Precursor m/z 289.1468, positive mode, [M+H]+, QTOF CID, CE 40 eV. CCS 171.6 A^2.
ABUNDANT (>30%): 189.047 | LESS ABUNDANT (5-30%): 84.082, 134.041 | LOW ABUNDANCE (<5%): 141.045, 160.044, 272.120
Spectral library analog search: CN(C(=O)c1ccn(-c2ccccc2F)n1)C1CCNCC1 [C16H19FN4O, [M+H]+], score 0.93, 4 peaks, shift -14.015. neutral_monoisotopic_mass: 288.1386. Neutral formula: C15H17FN4O. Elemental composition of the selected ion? C15H18FN4O+. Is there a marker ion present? 84.082 = tetrahydropyridinium (piperidine type). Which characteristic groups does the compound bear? amide; primary amine; benzene ring; piperidine; pyrazole; aryl fluoride. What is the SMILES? O=C(c1ccn(-c2cccc(F)c2)n1)N1CCCC(N)C1.
